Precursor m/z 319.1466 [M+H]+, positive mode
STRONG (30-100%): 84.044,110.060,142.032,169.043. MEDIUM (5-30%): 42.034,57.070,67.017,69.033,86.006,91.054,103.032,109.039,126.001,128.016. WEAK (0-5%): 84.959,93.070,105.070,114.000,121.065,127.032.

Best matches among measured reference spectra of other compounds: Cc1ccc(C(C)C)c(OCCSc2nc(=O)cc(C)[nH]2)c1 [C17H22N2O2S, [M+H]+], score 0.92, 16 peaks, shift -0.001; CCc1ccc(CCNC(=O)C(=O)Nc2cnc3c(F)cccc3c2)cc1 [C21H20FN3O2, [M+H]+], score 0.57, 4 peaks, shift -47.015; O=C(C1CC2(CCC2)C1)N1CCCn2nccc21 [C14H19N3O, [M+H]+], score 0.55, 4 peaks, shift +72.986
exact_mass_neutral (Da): 318.1402
Which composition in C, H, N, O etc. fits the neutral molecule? C17H22N2O2S
Assigned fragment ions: 169.043 C7H9N2OS+; 126.001 C5H4NOS+; 109.039 C5H5N2O+
Interpret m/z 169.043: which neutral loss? C10H14O
Report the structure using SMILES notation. c1cc(C(C)(C)C)ccc1OCCSc1nc(=O)cc(C)[nH]1
Instrument: Orbitrap ID-X
CE: NCE 60
